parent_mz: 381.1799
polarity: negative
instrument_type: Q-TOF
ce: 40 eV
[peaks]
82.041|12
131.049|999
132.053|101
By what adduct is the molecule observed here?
[M-H]-
Candidate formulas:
C22H29ClF2O (-0.8 ppm), C18H22N8O2 (+1.6 ppm), C20H31ClN2OS (+6.8 ppm), C18H24F6N2 (+7.3 ppm); 70 CHNOPSFCl formulas within 10 ppm
Assigned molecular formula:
C18H22N8O2
Assigned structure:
CC(C)NC(=O)Nc1ccc(-c2noc(C3Cn4cnnc4CN3C)n2)cc1
